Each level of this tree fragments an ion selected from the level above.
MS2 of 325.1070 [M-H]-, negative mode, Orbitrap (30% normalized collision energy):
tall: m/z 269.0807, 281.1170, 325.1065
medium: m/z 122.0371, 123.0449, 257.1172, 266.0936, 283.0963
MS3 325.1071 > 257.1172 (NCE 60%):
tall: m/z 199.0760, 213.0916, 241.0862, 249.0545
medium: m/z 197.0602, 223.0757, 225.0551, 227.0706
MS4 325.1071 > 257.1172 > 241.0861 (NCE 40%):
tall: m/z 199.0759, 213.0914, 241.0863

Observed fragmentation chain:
C19H17O5- -(C3O2)-> C16H17O3- -(CH4)-> C15H13O3-
Based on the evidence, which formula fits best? C19H18O5. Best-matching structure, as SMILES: CC=C(C)c1cc(O)c(C)c2c1Oc1cc(O)cc(C)c1C(=O)O2. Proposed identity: Unguinol.
